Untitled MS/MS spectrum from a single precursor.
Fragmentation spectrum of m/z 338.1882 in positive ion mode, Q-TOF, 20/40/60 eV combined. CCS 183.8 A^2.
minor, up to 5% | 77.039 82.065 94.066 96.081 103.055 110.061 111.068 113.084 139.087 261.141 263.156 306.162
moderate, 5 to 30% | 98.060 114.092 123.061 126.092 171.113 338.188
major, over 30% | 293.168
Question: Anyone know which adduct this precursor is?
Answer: [M+H]+
Question: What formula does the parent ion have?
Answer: C17H25FN3O3+
Question: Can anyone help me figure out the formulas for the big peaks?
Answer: 293.168 C16H22FN2O2+, 171.113 C8H15N2O2+, 126.092 C7H12NO+, 123.061 C8H8F+, 114.092 C6H12NO+
Question: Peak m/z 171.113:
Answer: C8H15N2O2+
Question: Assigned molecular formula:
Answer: C17H24FN3O3
Question: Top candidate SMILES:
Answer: COCC1(C(N)=O)CCCN1CC(=O)NCc1ccc(C)c(F)c1
